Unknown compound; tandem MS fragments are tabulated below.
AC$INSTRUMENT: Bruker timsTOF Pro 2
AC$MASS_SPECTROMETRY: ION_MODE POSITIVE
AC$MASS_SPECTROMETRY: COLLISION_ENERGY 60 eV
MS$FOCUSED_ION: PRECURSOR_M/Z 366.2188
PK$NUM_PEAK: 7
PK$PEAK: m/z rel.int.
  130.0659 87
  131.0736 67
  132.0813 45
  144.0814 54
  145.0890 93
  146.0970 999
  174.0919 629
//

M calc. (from [M+H]+): 366.2188 - 1.0073 = 365.2115 Da
Accurate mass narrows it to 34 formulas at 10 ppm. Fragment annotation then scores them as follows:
C19H28FN3O3 +0.1 ppm, 100%
C20H32NO3P -1.3 ppm, 100%
C21H32ClNO2 -1.7 ppm, 100%
C22H27N3O2 +3.3 ppm, 100%
C19H31N3O2S -6.0 ppm, 100%
Candidate C22H27N3O2 preferred (+3.3 ppm, RDBE 11); candidates such as C19H28FN3O3 achieve the same coverage only with more heteroatom kinds.
Product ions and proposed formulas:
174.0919 C11H12NO+, loss of C11H16N2O
146.0970 C10H12N+, loss of C12H16N2O2
145.0890 C10H11N+, loss of C12H17N2O2
131.0736 C9H9N+, loss of C13H19N2O2
130.0659 C9H8N+, loss of C13H20N2O2
Product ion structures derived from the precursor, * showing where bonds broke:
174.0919 *Cc1ccc2c(c1)CCC(=O)N2C
131.0736 *CNC(*)Cc1ccccc1
130.0659 *CNC(*)Cc1ccccc1
Final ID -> CN(C)C(=O)C(Cc1ccccc1)NCc1ccc2c(c1)CCC(=O)N2C | C22H27N3O2
